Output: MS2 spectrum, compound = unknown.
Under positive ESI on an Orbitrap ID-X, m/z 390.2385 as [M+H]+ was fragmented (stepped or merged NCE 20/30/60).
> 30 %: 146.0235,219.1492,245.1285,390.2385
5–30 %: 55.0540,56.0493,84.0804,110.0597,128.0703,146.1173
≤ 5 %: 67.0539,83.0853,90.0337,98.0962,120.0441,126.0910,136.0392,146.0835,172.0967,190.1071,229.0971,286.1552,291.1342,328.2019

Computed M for [M+H]+: 390.2385 - 1.0073 = 389.2312
Note: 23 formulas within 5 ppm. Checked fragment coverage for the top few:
C11H29F2N9O4 +0.4 ppm, 53%
C21H31N3O4 -0.6 ppm, 100%
C12H33FN7O4P -0.9 ppm, 53%
C15H32N7O3P +2.1 ppm, 42%
C14H28FN9O3 +3.4 ppm, 42%
Top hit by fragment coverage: C21H31N3O4 [-0.6 ppm, RDBE 8]
Reading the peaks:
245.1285 C14H17N2O2+, loss of C7H15NO2
219.1492 C13H19N2O+, loss of C8H13NO3
146.0235 C8H4NO2+, loss of C13H28N2O2
128.0703 C6H10NO2+, loss of C15H22N2O2
110.0597 C6H8NO+, loss of C15H24N2O3
84.0804 C5H10N+, loss of C16H22N2O4; tetrahydropyridinium (piperidine type)
55.0540 C4H7+, loss of C17H25N3O4
Fragment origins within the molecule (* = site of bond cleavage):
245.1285 *C(=O)Nc1ccc(C(=O)N2CCCCCC2)cc1
219.1492 *Nc1ccc(C(=O)N2CCCCCC2)cc1
146.0235 *C(=O)Nc1ccc(C(*)=O)cc1
128.0703 *OC1CCN(C(*)=O)CC1
Record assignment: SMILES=O=C(Nc1ccc(C(=O)N2CCCCCC2)cc1)N1CCC(OCCO)CC1; formula=C21H31N3O4
